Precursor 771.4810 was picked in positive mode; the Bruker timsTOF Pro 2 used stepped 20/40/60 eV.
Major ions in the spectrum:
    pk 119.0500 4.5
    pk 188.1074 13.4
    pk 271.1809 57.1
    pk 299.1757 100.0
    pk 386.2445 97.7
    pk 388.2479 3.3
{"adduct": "[2M+H]+", "formula": "C22H31N3O3", "name": "4-(1-{3-[(pyrrolidin-1-yl)methyl]benzoyl}piperidine-2-carbonyl)morpholine", "smiles": "O=C(C1CCCCN1C(=O)c1cccc(CN2CCCC2)c1)N1CCOCC1"}
